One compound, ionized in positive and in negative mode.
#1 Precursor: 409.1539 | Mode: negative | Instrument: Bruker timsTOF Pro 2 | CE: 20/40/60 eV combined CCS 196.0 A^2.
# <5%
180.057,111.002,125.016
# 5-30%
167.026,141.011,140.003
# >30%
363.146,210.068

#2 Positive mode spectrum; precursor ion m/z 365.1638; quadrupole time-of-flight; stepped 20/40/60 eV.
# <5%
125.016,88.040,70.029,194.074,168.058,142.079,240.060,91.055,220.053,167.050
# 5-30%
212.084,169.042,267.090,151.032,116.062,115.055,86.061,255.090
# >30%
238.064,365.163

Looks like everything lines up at 364.1557 from 409.1539 as [M+HCOO]-; 364.1565 from 365.1638 as [M+H]+ neutral.
- So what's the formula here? C19H25ClN2O3
- Formula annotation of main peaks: from the [M+HCOO]- precursor, 363.146 C19H24ClN2O3-; 210.068 C11H13ClNO-; 167.026 C9H8ClO-; 141.011 C7H6ClO-; 140.003 C7H5ClO-
- Proposed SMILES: c1(C2OCCN(C(=O)NCC3CCOC3C=C)C2C)cccc(Cl)c1
